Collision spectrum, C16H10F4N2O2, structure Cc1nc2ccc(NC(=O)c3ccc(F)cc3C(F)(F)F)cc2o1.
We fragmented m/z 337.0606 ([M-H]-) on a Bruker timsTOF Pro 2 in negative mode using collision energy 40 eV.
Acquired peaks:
123.006|3 C7HF2-
143.012|10 C7H2F3-
163.018|100
173.036|7 C9H5N2O2-
249.048|4
277.042|3 C16H6FN2O2-
Collision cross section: 172.0
